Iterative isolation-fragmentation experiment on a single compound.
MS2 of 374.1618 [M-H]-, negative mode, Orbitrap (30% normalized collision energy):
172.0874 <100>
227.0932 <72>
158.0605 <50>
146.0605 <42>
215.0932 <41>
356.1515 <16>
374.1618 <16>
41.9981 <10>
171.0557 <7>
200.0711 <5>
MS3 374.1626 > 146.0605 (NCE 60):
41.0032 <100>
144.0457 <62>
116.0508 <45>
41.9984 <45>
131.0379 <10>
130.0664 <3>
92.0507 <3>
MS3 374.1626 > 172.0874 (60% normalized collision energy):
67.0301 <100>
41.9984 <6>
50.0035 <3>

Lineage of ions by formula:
C21H20N5O2- -(C12H12N4O)-> C9H8NO-
C21H20N5O2- -(C11H10N2O2)-> C10H10N3-
Empirical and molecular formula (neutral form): C21H21N5O2. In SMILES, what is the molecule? O=C(CCC1Cc2ccccc2NC1=O)NCc1ccc(-n2ccnc2)nc1.
